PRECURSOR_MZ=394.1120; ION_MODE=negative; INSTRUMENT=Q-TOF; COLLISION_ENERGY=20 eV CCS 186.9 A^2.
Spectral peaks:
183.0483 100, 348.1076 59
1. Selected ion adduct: [M+HCOO]-
2. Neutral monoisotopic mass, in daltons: 349.1148
3. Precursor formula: C19H21FNO5S-
4. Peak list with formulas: 348.1076 C18H19FNO3S-, 183.0483 C9H11O2S-
5. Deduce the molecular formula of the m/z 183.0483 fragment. C9H11O2S-
6. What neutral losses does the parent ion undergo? CH2O2 (formic acid from the adduct) to 348.1076
7. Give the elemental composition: C18H20FNO3S
8. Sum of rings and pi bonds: 9
9. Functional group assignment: amide; sulfone; benzene ring; aryl fluoride
10. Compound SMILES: CCS(=O)(=O)c1cccc(CC(=O)NCc2ccc(C)c(F)c2)c1
